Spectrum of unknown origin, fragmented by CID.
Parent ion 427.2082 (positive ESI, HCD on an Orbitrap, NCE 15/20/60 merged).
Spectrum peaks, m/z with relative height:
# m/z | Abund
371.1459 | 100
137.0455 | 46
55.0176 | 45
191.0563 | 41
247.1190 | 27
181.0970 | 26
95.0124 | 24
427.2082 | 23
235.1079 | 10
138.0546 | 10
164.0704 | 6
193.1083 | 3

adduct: [M+H]+
neutral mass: 426.2016
precursor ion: C21H27N6O4+
neutral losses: C4H8 (butene) to 371.1459
formula: C21H26N6O4
groups: amide; piperazine; furan; pyrazole; pyrimidine
smiles: CC(C)(C)n1ncc2c(=O)n(CCC(=O)N3CCN(C(=O)c4ccco4)CC3)cnc21
